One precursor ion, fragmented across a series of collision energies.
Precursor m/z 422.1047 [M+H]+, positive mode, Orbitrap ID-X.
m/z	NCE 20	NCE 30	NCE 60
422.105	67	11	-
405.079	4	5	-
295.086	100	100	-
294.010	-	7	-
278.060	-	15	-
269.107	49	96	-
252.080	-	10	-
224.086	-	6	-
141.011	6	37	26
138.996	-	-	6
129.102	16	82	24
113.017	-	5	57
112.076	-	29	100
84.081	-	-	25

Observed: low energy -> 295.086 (C12H15N4O3S+) base peak; high energy -> 112.076 (C6H10NO+) base peak.
{"fragments": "295.086 C12H15N4O3S+, 278.060 C12H12N3O3S+, 269.107 C11H17N4O2S+, 141.011 C5H5N2OS+, 129.102 C6H13N2O+, 113.017 C4H5N2S+, 112.076 C6H10NO+, 84.081 C5H10N+", "formula": "C18H20ClN5O3S", "smiles": "NC(=O)C1CCN(C(=O)Cc2csc(NC(=O)Nc3ccc(Cl)cc3)n2)CC1", "name": "1-[2-(2-{[(4-CHLOROPHENYL)CARBAMOYL]AMINO}-1,3-THIAZOL-4-YL)ACETYL]PIPERIDINE-4-CARBOXAMIDE"}
